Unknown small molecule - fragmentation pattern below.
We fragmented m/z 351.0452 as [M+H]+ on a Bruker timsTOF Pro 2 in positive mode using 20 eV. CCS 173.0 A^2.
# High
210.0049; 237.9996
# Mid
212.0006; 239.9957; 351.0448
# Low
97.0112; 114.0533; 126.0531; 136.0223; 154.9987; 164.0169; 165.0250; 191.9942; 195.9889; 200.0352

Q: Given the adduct [M+H]+, what is the neutral mass? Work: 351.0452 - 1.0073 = 350.0379 Da.
Mass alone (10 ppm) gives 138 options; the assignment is C13H13F3N2O2S2, error +2.5 ppm, RDBE 7.
Product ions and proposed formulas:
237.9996 C10H8NO2S2+, loss of C3H6F3N
200.0352 C6H9F3NOS+, loss of C7H5NOS
195.9889 C8H6NOS2+, loss of C5H8F3NO
126.0531 C4H7F3N+, loss of C9H7NO2S2
All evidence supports C13H13F3N2O2S2 with the connectivity CN(CC(F)(F)F)C(=O)CSCc1cc(-c2cccs2)on1.
